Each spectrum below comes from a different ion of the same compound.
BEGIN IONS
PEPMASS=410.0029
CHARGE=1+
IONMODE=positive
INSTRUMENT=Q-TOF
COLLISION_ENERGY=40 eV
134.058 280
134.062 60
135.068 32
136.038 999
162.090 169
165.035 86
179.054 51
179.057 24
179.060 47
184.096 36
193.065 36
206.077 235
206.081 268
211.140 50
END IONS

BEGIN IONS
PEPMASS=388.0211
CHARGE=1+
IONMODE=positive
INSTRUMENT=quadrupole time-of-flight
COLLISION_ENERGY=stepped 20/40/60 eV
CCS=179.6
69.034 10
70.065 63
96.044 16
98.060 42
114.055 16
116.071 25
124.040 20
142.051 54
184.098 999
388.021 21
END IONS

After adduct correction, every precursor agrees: 387.0137 from 410.0029 as [M+Na]+, 387.0138 from 388.0211 as [M+H]+.
Formula: C15H18BrNO4S
Fragments: from the [M+H]+ precursor, 184.098 C9H14NO3+; 142.051 C6H8NO3+; 98.060 C5H8NO+; 70.065 C4H8N+
Smiles: O=C(O)C1CCN(C(=O)CCCS(=O)c2ccc(Br)cc2)C1
